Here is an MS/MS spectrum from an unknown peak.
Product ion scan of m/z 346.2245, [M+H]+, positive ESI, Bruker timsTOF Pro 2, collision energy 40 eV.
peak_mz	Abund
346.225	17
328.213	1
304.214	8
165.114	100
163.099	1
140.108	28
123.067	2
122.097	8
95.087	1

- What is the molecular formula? C18H27N5O2
- What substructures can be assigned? amide, piperidine, pyrrolidine, pyrimidine
- Propose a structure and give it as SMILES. CC(=O)N1CCC(CCC(=O)Nc2cncnc2N2CCCC2)CC1
